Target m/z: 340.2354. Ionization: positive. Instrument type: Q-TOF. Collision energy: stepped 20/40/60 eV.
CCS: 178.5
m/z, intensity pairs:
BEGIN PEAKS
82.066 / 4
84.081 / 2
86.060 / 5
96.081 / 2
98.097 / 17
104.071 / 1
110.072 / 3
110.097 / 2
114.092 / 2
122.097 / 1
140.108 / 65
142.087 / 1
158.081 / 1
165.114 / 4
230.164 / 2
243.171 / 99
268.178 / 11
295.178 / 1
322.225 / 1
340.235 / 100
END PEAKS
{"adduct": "[M+H]+", "formula": "C16H29N5O3", "rdbe": "5", "groups": "amide; tertiary amine; morpholine", "smiles": "CCn1ncnc1CN1CC(COCC(=O)N(C)C)OC(C)(C)C1"}
